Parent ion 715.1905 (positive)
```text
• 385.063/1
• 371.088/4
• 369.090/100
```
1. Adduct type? [2M+Na]+
2. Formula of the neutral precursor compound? C14H19FN2O5S
3. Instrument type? Bruker timsTOF Pro 2
4. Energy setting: 20 eV
5. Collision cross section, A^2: 245.4
